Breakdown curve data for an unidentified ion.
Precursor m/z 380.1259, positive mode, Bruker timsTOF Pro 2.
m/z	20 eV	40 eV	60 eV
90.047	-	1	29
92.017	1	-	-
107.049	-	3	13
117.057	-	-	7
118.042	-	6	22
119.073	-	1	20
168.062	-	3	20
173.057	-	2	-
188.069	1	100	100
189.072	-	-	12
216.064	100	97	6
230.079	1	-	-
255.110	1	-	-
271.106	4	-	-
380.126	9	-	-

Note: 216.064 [C10H9F3NO+] is the top peak at low CE, replaced by 188.069 [C9H9F3N+] once the energy is high.
What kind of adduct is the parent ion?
[M+H]+
Fragmentation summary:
216.064 C10H9F3NO+; 188.069 C9H9F3N+; 168.062 C9H8F2N+; 119.073 C8H9N+; 107.049 C7H7O+
Determine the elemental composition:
C15H20F3N3O3S
What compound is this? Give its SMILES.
CN(C)S(=O)(=O)N(Cc1ccc(C(=O)NCC(F)(F)F)cc1)C1CC1
